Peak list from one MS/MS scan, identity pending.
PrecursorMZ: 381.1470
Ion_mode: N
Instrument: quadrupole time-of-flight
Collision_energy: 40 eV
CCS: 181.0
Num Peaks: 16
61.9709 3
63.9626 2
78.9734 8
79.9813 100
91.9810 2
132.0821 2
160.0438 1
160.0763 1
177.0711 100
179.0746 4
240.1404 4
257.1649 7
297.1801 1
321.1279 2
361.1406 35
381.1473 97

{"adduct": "[M-H]-", "neutral_mass": "382.1538", "precursor_ion": "C16H24F3N2O3S-", "fragments": "361.1406 C16H23F2N2O3S-, 79.9813 H2NO2S-, 78.9734 HNO2S-, 61.9709 NOS-", "neutral_losses": "FH (hydrogen fluoride) to 361.1406", "formula": "C16H25F3N2O3S", "rdbe": "4", "groups": "amide; sulfonamide; piperidine; trifluoromethyl", "smiles": "NS(=O)(=O)CC1CCCN(C(=O)C2C3CCC(CC3)C2C(F)(F)F)C1", "name": "rac-{1-[(2R,3R)-3-(trifluoromethyl)bicyclo[2.2.2]octane-2-carbonyl]piperidin-3-yl}methanesulfonamide"}
